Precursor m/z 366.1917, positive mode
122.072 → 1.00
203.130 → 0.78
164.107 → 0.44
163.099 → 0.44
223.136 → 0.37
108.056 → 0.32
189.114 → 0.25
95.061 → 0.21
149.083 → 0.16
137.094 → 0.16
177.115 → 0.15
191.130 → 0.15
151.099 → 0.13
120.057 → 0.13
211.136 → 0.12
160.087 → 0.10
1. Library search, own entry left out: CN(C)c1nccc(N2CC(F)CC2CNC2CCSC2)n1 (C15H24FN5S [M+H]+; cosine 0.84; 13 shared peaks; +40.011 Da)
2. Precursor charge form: [M+H]+
3. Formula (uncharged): C15H23F4N5O
4. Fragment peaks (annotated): 160.087 C9H10N3+
5. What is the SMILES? CN(CC1CC(F)CN1c1ccnc(N(C)C)n1)CC(O)C(F)(F)F
6. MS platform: Bruker timsTOF Pro 2
7. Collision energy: 60 eV
8. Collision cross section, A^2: 177.5
